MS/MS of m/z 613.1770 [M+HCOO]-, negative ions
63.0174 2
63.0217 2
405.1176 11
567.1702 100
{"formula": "C26H32O14", "fragments": "567.1702 C26H31O14-, 405.1176 C20H21O9-", "rdbe": "11", "class": "Phenylpropanoids and polyketides > Stilbenes > Stilbene glycosides", "np_class": "Shikimates and Phenylpropanoids; Stilbenoids; Monomeric stilbenes", "smiles": "OCC1OC(Oc2cc(O)cc(C=Cc3ccc(OC4OC(CO)C(O)C(O)C4O)cc3O)c2)C(O)C(O)C1O", "name": "Mulberroside A", "main_genus": "Morus", "instrument": "Orbitrap ID-X", "collision_energy": "NCE 15"}
